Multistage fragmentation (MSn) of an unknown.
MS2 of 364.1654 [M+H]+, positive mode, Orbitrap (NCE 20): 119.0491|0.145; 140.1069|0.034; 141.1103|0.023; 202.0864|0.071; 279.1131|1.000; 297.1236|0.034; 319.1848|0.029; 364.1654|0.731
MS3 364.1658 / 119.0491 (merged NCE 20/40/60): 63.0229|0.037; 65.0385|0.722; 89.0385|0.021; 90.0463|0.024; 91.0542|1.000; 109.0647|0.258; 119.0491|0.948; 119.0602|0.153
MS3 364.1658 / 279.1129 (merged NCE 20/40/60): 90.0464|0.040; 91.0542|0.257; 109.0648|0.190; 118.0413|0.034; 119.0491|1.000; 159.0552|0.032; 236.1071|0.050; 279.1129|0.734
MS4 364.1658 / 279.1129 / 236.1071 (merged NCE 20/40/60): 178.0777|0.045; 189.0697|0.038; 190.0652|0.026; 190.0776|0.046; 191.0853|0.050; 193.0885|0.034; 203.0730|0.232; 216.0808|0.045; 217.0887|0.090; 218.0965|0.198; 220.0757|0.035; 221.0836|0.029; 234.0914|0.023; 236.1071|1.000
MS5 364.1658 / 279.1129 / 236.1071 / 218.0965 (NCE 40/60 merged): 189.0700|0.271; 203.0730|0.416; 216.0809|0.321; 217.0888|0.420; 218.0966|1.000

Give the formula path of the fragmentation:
C21H22N3O3+, minus C13H15N3O2 gives C8H7O+
C21H22N3O3+, minus C4H7NO gives C17H15N2O2+, minus CHNO gives C16H14NO+, minus H2O gives C16H12N+
What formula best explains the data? C21H21N3O3
Putative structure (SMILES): O=C(Nc1ccc2c(c1)C(=O)NCC2)c1ccc(CN2CCCC2=O)cc1
